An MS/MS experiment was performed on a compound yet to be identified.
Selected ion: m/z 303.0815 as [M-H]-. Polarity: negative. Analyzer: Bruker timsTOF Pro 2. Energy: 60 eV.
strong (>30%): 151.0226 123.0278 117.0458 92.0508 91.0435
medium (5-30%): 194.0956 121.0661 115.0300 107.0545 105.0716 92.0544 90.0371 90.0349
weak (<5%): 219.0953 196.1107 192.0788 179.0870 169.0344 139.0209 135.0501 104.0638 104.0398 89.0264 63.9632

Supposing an [M-H]- ion, M works out to 303.0815 + 1.0073 = 304.0888 Da.
Taking C15H16N2O3S from the 60 candidates at 10 ppm (+2.0 ppm error, RDBE 9).
Identify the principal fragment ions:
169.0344 C8H9O2S-, loss of C7H6N2O
151.0226 C8H7OS-, loss of C7H8N2O2
123.0278 C7H7S-, loss of C8H8N2O3
117.0458 C7H5N2-, loss of C8H10O3S
115.0300 C7H3N2-, loss of C8H12O3S
105.0716 C8H9-, loss of C7H6N2O3S
92.0508 C6H6N-, loss of C9H9NO3S
91.0435 C6H5N-, loss of C9H10NO3S
90.0349 C6H4N-, loss of C9H11NO3S
Fragmentation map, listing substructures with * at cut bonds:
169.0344 *S(=O)(=O)c1cc(C)ccc1C
105.0716 *c1cc(C)ccc1C
92.0508 *Nc1ccccc1*
91.0435 *Nc1ccccc1*
The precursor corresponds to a C15H16N2O3S species with structure Cc1ccc(C)c(S(=O)(=O)Nc2ccccc2C(N)=O)c1.
